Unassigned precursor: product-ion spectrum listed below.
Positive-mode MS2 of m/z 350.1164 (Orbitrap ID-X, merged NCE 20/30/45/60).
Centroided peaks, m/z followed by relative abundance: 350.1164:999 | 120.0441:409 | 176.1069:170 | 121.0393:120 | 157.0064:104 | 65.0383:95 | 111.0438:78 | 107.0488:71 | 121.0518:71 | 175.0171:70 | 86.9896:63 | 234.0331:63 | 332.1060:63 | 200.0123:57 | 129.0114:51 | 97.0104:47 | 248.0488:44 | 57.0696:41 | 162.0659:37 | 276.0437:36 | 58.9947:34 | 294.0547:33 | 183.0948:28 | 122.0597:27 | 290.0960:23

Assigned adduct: [M+H]+. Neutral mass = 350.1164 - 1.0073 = 349.1091 Da.
Even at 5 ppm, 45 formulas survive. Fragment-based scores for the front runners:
C14H21F2N3OS2 -0.8 ppm, 90%
C11H20ClN7O2S +1.0 ppm, 92%
C16H19N3O4S -1.4 ppm, 100%
C10H20N7O3PS +1.5 ppm, 95%
C13H20FN3O5S -4.7 ppm, 92%
Going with C16H19N3O4S here - most fragments fit it, -1.4 ppm off, RDBE 9.
Diagnostic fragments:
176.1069 C11H14NO+, loss of C5H6N2O3S
175.0171 C5H7N2O3S+, loss of C11H13NO
157.0064 C5H5N2O2S+, loss of C11H15NO2
121.0518 C7H7NO+, loss of C9H13N2O3S
120.0441 C7H6NO+, loss of C9H14N2O3S
107.0488 C7H7O+, loss of C9H13N3O3S
65.0383 C5H5+, loss of C11H15N3O4S
Observed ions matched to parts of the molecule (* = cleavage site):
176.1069 *N=Cc1ccc(OCCCC)cc1
175.0171 *NC1=NC(=O)C(CC(=O)O)S1
157.0064 *NC1=NC(=O)C(CC(*)=O)S1
121.0518 *N=Cc1ccc(O*)cc1
Assigned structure CCCCOc1ccc(C=NNC2=NC(=O)C(CC(=O)O)S2)cc1; molecular formula C16H19N3O4S.
